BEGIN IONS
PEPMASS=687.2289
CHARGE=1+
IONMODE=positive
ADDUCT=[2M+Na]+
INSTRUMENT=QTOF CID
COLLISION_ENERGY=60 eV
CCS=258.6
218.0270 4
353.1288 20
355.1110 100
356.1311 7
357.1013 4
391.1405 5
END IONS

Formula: C17H20N2O3S
Smiles: COc1ccc(-c2ncc(C(=O)N(C)CC3(CO)CC3)s2)cc1
Name: N-{[1-(hydroxymethyl)cyclopropyl]methyl}-2-(4-methoxyphenyl)-N-methyl-1,3-thiazole-5-carboxamide
